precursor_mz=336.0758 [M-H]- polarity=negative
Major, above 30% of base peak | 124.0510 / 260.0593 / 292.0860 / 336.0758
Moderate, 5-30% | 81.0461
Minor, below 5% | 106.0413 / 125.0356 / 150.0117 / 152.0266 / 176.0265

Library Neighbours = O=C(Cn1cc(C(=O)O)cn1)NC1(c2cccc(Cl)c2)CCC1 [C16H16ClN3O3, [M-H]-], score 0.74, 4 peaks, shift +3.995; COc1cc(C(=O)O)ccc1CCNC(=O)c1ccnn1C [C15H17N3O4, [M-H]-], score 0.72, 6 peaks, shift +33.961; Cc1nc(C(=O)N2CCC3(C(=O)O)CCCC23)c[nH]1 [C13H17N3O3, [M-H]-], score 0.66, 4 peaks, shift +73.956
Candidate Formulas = C15H16ClN3O4 (+0.4 ppm), C11H17F2N5OS2 (-3.5 ppm), C9H20FNO9S (-3.6 ppm); 86 CHNOPSFCl formulas within 10 ppm
Formula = C15H16ClN3O4
Precursor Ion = C15H15ClN3O4-
Fragments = 292.0860 C14H15ClN3O2-; 260.0593 C13H11ClN3O-; 124.0510 C5H6N3O-; 81.0461 C4H5N2-
Neutral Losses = CO2 (carbon dioxide) to 292.0860
Smiles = COC(CNC(=O)c1n[nH]c(C)c1C(=O)O)c1cccc(Cl)c1
Instrument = Bruker timsTOF Pro 2
Collision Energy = 20/40/60 eV combined
Ccs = 179.6
